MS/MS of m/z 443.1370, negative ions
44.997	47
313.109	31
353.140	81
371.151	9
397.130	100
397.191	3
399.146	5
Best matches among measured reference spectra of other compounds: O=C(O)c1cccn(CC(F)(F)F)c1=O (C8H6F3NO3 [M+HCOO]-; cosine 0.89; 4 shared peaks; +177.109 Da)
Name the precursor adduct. [M+HCOO]-
Formulas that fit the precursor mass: C20H19FN4O4 (-0.6 ppm), C22H26Cl2F2 (+2.1 ppm), C16H28Cl2N2O5 (+3.2 ppm), C14H23N8O2PS (-3.6 ppm); 75 CHNOPSFCl formulas within 5 ppm
Formula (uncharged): C20H19FN4O4
What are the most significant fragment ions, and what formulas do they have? 399.146 C20H20FN4O4-, 397.130 C20H18FN4O4-
What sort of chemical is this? Quinolines and derivatives / Quinoline carboxylic acids
Elucidated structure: c12cc(F)c(N3CC4NCCOC4C3)c(C#N)c1n(C1CC1)cc(C(=O)O)c2=O
State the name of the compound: Finafloxacin
Instrument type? Orbitrap ID-X
CE: NCE 15
